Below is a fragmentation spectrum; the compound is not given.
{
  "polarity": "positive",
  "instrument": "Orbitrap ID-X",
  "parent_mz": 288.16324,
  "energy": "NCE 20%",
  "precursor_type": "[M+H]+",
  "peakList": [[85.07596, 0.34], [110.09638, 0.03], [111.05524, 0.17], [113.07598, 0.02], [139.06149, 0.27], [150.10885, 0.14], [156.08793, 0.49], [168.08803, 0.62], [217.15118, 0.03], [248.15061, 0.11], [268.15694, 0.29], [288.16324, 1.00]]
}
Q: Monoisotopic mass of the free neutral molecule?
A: 287.1558
Q: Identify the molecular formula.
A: C12H19F2N5O
Q: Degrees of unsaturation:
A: 5
Q: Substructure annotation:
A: urea
Q: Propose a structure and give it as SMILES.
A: Cc1c(NC(=O)NCC2CCCCC2(F)F)nnn1C
